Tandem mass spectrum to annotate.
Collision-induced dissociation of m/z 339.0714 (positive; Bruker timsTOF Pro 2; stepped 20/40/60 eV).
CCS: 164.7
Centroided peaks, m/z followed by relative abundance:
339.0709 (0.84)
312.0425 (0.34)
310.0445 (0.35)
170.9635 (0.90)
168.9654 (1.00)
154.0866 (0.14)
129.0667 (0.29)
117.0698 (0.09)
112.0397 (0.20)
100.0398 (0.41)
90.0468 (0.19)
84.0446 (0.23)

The [M+H]+ assignment implies a neutral mass of 339.0714 - 1.0073 = 338.0641 Da.
Elemental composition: C15H19BrN2O2, +3.4 ppm, RDBE 7.
Fragment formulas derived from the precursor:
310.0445 C14H17BrNO2+, loss of CH3N
154.0866 C8H12NO2+, loss of C7H8BrN
129.0667 C5H9N2O2+, loss of C10H11Br
117.0698 C9H9+, loss of C6H11BrN2O2
112.0397 C5H6NO2+, loss of C10H14BrN
100.0398 C4H6NO2+, loss of C11H14BrN
84.0446 C4H6NO+, loss of C11H14BrNO
Cleaved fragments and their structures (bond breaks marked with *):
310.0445 *C(=O)CC(*)C(=O)NCC(C)(C)c1cccc(Br)c1
129.0667 *NC(=O)C1CNC(=O)C1
117.0698 *c1cccc(C(*)(C)C)c1
112.0397 *C(=O)C1CNC(=O)C1
Final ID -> CC(C)(CNC(=O)C1CNC(=O)C1)c1cccc(Br)c1 | C15H19BrN2O2
